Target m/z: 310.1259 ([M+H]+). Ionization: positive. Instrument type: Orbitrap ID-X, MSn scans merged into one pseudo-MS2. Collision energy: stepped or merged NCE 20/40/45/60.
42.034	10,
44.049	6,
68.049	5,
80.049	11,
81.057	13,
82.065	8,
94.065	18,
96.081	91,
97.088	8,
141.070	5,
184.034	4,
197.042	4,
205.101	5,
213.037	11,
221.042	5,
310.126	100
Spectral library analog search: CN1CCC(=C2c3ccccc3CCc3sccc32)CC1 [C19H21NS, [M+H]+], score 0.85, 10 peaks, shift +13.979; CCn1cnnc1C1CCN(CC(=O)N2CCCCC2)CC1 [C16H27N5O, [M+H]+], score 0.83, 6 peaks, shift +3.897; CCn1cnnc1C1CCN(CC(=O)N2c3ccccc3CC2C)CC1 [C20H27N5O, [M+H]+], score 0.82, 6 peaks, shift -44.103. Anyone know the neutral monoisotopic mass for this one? 309.1187. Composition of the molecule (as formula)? C19H19NOS. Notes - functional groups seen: ketone, tertiary amine, benzene ring, thiophene. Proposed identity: ketotifen. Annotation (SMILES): CN1CCC(=C2c3ccccc3CC(=O)c3sccc32)CC1.
